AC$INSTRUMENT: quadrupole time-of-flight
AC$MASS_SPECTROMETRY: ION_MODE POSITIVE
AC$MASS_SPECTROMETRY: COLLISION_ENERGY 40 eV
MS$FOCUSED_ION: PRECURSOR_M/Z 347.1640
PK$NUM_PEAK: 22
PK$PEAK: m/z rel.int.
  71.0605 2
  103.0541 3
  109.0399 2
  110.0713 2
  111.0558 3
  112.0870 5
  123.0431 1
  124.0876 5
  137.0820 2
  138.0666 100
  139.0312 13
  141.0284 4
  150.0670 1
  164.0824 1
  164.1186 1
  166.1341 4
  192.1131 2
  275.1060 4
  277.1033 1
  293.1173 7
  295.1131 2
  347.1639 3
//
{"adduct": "[M+H]+", "candidate_formulas": "C15H23F5O3 (0.0 ppm), C15H24ClFN4O2 (-1.3 ppm), C18H23ClN4O (+2.0 ppm), C14H29F2O3PS (+7.0 ppm), C14H27N4O2PS (-7.3 ppm); 65 CHNOPSFCl formulas within 10 ppm", "formula": "C18H23ClN4O", "fragments": "293.1173 C14H18ClN4O+, 275.1060 C14H16ClN4+, 139.0312 C8H8Cl+, 138.0666 C6H8N3O+, 112.0870 C5H10N3+", "name": "5-amino-N-[2-(4-chlorophenyl)ethyl]-N-(cyclopropylmethyl)-1,3-dimethyl-1H-pyrazole-4-carboxamide", "smiles": "Cc1nn(C)c(N)c1C(=O)N(CCc1ccc(Cl)cc1)CC1CC1"}
